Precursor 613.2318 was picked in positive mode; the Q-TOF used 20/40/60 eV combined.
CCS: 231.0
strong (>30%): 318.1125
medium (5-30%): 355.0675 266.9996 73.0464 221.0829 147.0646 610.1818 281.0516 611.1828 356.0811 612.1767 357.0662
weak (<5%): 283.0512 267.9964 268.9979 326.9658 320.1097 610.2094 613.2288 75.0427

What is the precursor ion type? [2M+Na]+. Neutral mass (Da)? 295.1220. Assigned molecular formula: C15H18FNO4. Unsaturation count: 7. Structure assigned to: 1-[4-fluoro-3-(methoxymethyl)benzoyl]-3-methylpyrrolidine-3-carboxylic acid. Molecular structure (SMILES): COCc1cc(C(=O)N2CCC(C)(C(=O)O)C2)ccc1F.
